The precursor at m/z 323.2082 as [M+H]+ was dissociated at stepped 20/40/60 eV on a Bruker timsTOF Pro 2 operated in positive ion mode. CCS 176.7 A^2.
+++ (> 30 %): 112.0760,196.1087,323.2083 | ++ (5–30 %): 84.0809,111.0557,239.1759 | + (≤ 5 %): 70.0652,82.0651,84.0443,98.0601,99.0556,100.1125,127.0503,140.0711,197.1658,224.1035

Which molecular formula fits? C16H26N4O3
Note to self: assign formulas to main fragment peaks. 239.1759 C13H23N2O2+; 196.1087 C9H14N3O2+; 112.0760 C6H10NO+; 111.0557 C5H7N2O+; 84.0809 C5H10N+
Which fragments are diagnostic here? 84.0809 = tetrahydropyridinium (piperidine type)
What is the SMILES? C1CC(C)CCN1C(=O)CN1CC(C)OC(c2nnc(C)o2)C1
